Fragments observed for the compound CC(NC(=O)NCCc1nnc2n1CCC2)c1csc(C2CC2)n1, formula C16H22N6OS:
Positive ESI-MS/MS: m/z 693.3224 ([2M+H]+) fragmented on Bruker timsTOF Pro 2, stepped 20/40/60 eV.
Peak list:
#mz	abundance
179.0933	100.0
347.1647	86.5
153.1134	14.3
152.0535	6.2
